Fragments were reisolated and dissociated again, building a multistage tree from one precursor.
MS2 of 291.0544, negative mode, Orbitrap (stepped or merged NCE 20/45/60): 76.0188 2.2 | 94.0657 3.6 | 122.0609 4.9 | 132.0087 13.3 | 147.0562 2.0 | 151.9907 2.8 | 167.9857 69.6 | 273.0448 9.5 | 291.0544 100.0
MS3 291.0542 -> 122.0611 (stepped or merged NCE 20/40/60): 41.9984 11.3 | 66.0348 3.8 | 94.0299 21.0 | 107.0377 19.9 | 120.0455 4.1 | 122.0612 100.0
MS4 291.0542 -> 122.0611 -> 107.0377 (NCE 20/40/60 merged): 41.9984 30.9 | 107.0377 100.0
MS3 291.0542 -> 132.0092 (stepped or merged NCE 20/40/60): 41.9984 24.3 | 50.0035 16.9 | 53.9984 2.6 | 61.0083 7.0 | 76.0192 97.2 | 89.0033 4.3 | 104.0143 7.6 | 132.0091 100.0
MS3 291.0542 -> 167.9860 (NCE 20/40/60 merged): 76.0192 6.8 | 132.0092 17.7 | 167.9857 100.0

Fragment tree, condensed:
C14H12ClN2O3- -(C7H4ClNO2)-> C7H8NO- -(CH3)-> C6H5NO-
C14H12ClN2O3- -(C7H10ClNO)-> C7H2NO2-
C14H12ClN2O3- -(C7H9NO)-> C7H3ClNO2-
{"adduct": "[M-H]-", "formula": "C14H13ClN2O3", "smiles": "CCc1cc(C(=O)Nc2ccc(Cl)cc2O)cc(=O)[nH]1"}
